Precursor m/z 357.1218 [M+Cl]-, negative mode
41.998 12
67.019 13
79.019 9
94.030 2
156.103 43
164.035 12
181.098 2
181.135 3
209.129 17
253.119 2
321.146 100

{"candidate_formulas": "C11H23ClN6O3 (+1.2 ppm), C16H22N2O5 (-1.5 ppm), C16H28ClFOS (-2.9 ppm); 17 CHNOPSFCl formulas within 5 ppm", "formula": "C16H22N2O5", "precursor_ion": "C16H22ClN2O5-", "fragments": "321.146 C16H21N2O5-, 209.129 C11H17N2O2-, 164.035 C8H6NO3-, 156.103 C8H14NO2-, 79.019 C5H3O-, 67.019 C4H3O-, 41.998 CNO-", "smiles": "CC(NC(=O)c1ccco1)C(=O)N1CCCC(CCC(=O)O)C1", "instrument": "Orbitrap ID-X, MSn scans merged into one pseudo-MS2", "collision_energy": "stepped or merged NCE 15/20/40/60"}
